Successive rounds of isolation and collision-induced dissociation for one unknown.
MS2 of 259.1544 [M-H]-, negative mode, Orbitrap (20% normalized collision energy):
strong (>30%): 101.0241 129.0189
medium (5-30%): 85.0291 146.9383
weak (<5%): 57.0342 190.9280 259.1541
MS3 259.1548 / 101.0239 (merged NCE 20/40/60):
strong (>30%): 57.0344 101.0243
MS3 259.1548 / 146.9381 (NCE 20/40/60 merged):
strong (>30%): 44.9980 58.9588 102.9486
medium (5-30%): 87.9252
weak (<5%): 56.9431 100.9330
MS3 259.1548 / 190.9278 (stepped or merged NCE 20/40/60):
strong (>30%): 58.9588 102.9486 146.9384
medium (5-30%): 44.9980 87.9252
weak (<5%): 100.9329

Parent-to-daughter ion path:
C13H23O5-, minus C9H18O2 gives C4H5O3-
{"formula": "C13H24O5", "smiles": "CCCCCCCCOC(=O)C(O)CCC(=O)O"}
